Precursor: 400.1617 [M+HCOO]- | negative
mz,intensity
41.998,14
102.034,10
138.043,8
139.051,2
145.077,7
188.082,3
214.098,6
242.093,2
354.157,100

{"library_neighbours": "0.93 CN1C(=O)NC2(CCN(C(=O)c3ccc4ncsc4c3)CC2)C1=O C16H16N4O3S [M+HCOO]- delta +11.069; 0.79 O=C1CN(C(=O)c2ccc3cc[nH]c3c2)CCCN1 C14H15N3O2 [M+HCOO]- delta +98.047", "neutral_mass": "355.1644", "candidate_formulas": "C15H25ClF3N3O (-0.9 ppm), C18H29NO2S2 (-1.3 ppm), C18H21N5O3 (-2.7 ppm); 25 CHNOPSFCl formulas within 5 ppm", "formula": "C18H21N5O3", "fragments": "354.157 C18H20N5O3-, 214.098 C12H12N3O-, 145.077 C9H9N2-, 102.034 C7H4N-, 41.998 CNO-", "diagnostic_ions": "41.998 = cyanate", "smiles": "CN1C(=O)NC2(CCN(C(=O)c3cc(C#N)cc(N(C)C)c3)CC2)C1=O", "instrument": "Orbitrap ID-X", "collision_energy": "merged NCE 15/20/60"}
